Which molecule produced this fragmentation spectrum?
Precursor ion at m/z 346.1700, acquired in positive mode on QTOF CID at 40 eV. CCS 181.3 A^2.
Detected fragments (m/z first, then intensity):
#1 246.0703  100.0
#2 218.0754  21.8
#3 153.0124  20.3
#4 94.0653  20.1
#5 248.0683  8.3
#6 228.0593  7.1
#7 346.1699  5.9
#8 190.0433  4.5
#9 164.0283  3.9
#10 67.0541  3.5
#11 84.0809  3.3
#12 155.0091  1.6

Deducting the [M+H]+ adduct from the precursor gives 346.1700 - 1.0073 = 345.1627 Da.
Taking C17H23N5OS from the 46 candidates at 10 ppm (+1.1 ppm error, RDBE 9).
Candidate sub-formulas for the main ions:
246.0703 C12H12N3OS+, loss of C5H12N2
228.0593 C12H10N3S+, loss of C5H14N2O
218.0754 C11H12N3S+, loss of C6H12N2O
190.0433 C9H8N3S+, loss of C8H16N2O
164.0283 C7H6N3S+, loss of C10H18N2O
94.0653 C6H8N+, loss of C11H16N4OS
84.0809 C5H10N+, loss of C12H14N4OS; tetrahydropyridinium (piperidine type)
67.0541 C5H7+, loss of C12H17N5OS
Best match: 1-(1-{thieno[2,3-d]pyrimidin-4-yl}piperidine-3-carbonyl)piperidin-4-amine (C17H23N5OS), SMILES NC1CCN(C(=O)C2CCCN(c3ncnc4sccc34)C2)CC1
